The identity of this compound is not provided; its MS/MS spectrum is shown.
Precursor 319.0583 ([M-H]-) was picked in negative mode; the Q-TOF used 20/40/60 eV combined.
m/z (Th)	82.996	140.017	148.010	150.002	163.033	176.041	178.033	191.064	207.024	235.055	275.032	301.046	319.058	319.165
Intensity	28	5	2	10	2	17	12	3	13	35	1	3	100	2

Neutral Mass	320.0653
Precursor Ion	C15H15N2O2S2-
Fragments	235.055 C11H11N2O2S-; 207.024 C9H7N2O2S-; 191.064 C10H11N2S-; 178.033 C9H8NOS-; 176.041 C9H8N2S-; 150.002 C7H4NOS-; 140.017 C6H6NOS-; 82.996 C4H3S-
Formula	C15H16N2O2S2
Rdbe	9
Groups	amide; thiophene
Smiles	CNC(=O)c1c(NC(=O)c2cccs2)sc2c1CCCC2
